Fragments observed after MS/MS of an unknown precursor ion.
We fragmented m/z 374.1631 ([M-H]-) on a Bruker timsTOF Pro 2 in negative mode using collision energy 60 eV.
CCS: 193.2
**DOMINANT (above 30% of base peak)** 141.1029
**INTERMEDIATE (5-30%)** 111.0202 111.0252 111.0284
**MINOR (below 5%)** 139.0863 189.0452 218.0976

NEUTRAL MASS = 375.1707
FRAGMENTS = 141.1029 C7H13N2O-; 139.0863 C7H11N2O-
FORMULA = C18H22FN5O3
GROUPS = amide; urea; benzene ring; piperidine; aryl fluoride
SMILES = CC(NC(=O)N1CCCC(CC(N)=O)C1)c1nc(-c2cccc(F)c2)no1
